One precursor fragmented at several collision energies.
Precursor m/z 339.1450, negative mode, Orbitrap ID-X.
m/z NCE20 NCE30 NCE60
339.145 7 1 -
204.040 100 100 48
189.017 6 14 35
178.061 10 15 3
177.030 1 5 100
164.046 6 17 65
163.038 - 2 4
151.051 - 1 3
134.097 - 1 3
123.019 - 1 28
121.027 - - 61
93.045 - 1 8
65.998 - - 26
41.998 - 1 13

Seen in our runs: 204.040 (C9H6N3O3-) tops the low-energy scan, 177.030 (C8H5N2O3-) tops the high-energy scan.
ADDUCT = [M-H]-
FRAGMENTS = 204.040 C9H6N3O3-, 189.017 C8H3N3O3-, 178.061 C8H8N3O2-, 177.030 C8H5N2O3-, 164.046 C7H6N3O2-, 121.027 C5H3N3O-, 41.998 CNO-
FORMULA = C18H20N4O3
NAME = 2-{3,6-DIMETHYL-4-OXO-4H,5H-[1,2]OXAZOLO[5,4-D]PYRIMIDIN-5-YL}-N-(2,4,6-TRIMETHYLPHENYL)ACETAMIDE
SMILES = Cc1cc(C)c(NC(=O)Cn2c(C)nc3onc(C)c3c2=O)c(C)c1
